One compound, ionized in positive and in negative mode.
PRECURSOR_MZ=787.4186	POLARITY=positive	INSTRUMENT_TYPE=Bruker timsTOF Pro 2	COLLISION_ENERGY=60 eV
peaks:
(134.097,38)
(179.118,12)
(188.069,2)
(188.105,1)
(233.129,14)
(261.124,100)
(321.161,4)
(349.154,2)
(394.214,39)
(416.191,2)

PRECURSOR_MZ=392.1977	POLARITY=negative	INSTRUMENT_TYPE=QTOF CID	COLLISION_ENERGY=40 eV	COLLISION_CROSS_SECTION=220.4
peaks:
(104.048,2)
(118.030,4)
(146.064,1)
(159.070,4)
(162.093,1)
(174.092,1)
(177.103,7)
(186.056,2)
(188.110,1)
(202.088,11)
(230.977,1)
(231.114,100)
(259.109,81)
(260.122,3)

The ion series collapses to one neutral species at 393.2057 from 787.4186 as [2M+H]+, 393.2050 from 392.1977 as [M-H]-.
What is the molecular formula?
C23H27N3O3
Annotate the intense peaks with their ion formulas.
from the [2M+H]+ precursor, 394.214 C23H28N3O3+, 261.124 C14H17N2O3+, 233.129 C13H17N2O2+, 179.118 C10H15N2O+, 134.097 C9H12N+
Proposed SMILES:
CCc1ccccc1N1CC(C(=O)Nc2ccc(CC(=O)N(C)C)cc2)CC1=O
